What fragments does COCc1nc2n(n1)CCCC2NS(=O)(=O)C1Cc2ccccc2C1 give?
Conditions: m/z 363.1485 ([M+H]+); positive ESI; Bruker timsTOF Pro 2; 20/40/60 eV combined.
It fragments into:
dominant: 129.0706,250.1343,363.1497 [C17H23N4O3S+]
intermediate: 91.0548 [C7H7+],115.0550 [C9H7+],117.0707 [C9H9+],128.0627,134.0719 [C7H8N3+],136.0876 [C7H10N3+],149.0832 [C7H9N4+],150.0896,151.0985 [C7H11N4+],166.0983 [C8H12N3O+],197.0499 [C7H9N4OS+],222.1028,313.1119 [C16H17N4OS+]
Collision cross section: 180.4
